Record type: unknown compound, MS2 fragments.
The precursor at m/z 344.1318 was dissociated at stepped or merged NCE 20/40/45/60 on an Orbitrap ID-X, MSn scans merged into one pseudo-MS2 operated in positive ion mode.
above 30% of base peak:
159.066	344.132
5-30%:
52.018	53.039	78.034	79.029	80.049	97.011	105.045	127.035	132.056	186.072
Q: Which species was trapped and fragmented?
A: [M+H]+
Q: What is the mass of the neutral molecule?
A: 343.1245
Q: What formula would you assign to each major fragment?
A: 159.066 C8H7N4+, 132.056 C7H6N3+, 127.035 C7H5F2+, 105.045 C6H5N2+, 80.049 C5H6N+, 78.034 C5H4N+, 53.039 C4H5+, 52.018 C3H2N+
Q: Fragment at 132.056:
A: C7H6N3+
Q: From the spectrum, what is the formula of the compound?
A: C17H15F2N5O
Q: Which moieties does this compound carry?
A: amide; nitrile; benzene ring; aryl fluoride
Q: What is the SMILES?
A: CN(C(=O)Cc1ccc(F)cc1F)C1CN(c2nccnc2C#N)C1
